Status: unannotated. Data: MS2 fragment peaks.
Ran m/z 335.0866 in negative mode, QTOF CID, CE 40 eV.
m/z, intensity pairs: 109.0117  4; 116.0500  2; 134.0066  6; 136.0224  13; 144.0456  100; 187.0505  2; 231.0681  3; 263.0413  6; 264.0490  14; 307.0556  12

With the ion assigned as [M-H]-, the free molecule has mass 335.0866 + 1.0073 = 336.0939.
94 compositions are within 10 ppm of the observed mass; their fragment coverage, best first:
C10H18FN6O2PS +1.5 ppm, 100%
C19H16N2O2S +1.9 ppm, 100%
C9H14F2N8O2S +3.1 ppm, 100%
Fragment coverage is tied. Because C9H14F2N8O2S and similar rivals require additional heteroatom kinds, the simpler C19H16N2O2S is chosen (+1.9 ppm; RDBE 13).
MS2 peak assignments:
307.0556 C17H11N2O2S-, loss of ethylene (C2H4)
144.0456 C9H6NO-, loss of C10H9NOS
136.0224 C7H6NS-, loss of C12H9NO2
134.0066 C7H4NS-, loss of C12H11NO2
109.0117 C6H5S-, loss of C13H10N2O2
Annotation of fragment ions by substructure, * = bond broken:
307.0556 *Sc1ccccc1C(*)NC(=O)c1cc2ccccc2c(=O)[nH]1
144.0456 *c1cc2ccccc2c(=O)[nH]1
109.0117 *Sc1ccccc1*
The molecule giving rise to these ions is c1ccc2c(c1)C(NC(=O)c1cc3ccccc3c(=O)[nH]1)CCS2 (C19H16N2O2S).
